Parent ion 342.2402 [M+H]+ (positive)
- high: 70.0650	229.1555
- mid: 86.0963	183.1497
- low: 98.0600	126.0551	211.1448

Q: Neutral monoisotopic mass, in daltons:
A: 341.2315
Q: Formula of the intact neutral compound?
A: C17H31N3O4
Q: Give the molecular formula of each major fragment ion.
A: 229.1555 C11H21N2O3+; 211.1448 C11H19N2O2+; 183.1497 C10H19N2O+; 86.0963 C5H12N+; 70.0650 C4H8N+
Q: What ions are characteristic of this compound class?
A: 86.0963 = leucine/isoleucine immonium; 70.0650 = pyrrolinium (proline/pyrrolidine immonium)
Q: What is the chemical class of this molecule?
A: Amino acids, peptides, and analogues
Q: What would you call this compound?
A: diprotin A
Q: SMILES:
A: CCC(C)C(N)C(=O)N1CCCC1C(=O)NC(C(=O)O)C(C)CC
Q: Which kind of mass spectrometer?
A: Orbitrap ID-X
Q: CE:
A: NCE 30%
